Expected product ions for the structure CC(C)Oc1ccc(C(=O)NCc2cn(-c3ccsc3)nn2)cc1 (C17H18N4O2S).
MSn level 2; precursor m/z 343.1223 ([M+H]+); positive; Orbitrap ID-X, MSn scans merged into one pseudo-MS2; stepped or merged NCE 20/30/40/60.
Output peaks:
(65.0385 61) "C5H5+"
(93.0334 3) "C6H5O+"
(111.0440 13)
(121.0283 100) "C7H5O2+"
(121.0394 19)
(163.0752 33) "C10H11O2+"
(246.0697 3)
(343.1220 3) "C17H19N4O2S+"
